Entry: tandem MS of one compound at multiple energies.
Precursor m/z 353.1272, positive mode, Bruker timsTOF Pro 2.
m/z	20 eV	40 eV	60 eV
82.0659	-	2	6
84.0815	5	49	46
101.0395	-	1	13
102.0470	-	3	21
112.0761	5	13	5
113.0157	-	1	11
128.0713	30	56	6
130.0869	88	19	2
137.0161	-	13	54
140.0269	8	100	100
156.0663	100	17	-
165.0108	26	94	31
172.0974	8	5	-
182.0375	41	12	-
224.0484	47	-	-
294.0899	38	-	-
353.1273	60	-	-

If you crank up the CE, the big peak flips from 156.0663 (C7H10NO3+) to 140.0269 (C7H7ClN+).
Precursor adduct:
[M+H]+
Fragment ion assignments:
294.0899 C15H17ClNO3+; 224.0484 C11H11ClNO2+; 182.0375 C9H9ClNO+; 165.0108 C9H6ClO+; 156.0663 C7H10NO3+; 140.0269 C7H7ClN+; 137.0161 C8H6Cl+; 130.0869 C6H12NO2+
Determine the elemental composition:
C17H21ClN2O4
Top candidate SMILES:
CC(=O)NC(CC(=O)N1CCC(C)(C(=O)O)C1)c1ccc(Cl)cc1
